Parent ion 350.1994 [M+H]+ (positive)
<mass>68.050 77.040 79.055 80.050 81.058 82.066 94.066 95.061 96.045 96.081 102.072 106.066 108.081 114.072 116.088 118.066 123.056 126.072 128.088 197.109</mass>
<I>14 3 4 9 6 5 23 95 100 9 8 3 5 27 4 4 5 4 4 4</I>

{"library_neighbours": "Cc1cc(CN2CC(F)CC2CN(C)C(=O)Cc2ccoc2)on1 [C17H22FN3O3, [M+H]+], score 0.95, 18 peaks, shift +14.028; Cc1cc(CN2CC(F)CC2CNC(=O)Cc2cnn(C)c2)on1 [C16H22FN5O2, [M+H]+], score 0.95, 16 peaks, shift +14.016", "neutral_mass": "349.1914", "candidate_formulas": "C16H31NO5S (-0.5 ppm), C17H24FN5O2 (+2.1 ppm), C12H27N7O3S (+7.2 ppm); 30 CHNOPSFCl formulas within 10 ppm", "formula": "C17H24FN5O2", "smiles": "Cc1cc(CN2CC(F)CC2CN(C)C(=O)Cc2cnn(C)c2)on1", "instrument": "Bruker timsTOF Pro 2", "collision_energy": "60 eV", "ccs": "180.5"}
